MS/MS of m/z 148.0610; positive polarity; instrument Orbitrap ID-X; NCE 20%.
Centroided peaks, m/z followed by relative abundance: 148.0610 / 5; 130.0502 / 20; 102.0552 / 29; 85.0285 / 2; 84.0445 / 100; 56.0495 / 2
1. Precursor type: [M+H]+
2. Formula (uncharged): C5H9NO4
3. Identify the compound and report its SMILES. NC(CCC(=O)O)C(=O)O
4. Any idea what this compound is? D-glutamic acid
5. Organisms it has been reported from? Caenorhabditis elegans, Pisum sativum and others
